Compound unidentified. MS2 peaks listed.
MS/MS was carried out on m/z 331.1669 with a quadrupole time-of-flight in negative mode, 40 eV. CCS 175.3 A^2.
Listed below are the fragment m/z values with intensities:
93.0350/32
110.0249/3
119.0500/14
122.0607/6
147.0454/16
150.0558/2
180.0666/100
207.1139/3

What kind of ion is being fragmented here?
[M-H]-
Monoisotopic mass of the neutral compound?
332.1736
Formula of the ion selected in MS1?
C18H23N2O4-
Annotated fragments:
180.0666 C9H10NO3-, 147.0454 C9H7O2-, 93.0350 C6H5O-
m/z 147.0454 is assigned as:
C9H7O2-
To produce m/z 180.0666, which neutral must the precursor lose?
C9H13NO
Determine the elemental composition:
C18H24N2O4
RDB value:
8
Which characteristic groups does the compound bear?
amide; phenol; benzene ring; pyrrolidine
Best-matching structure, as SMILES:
CN(C)C(=O)C1CC2OCCC2N1C(=O)CCc1ccccc1O
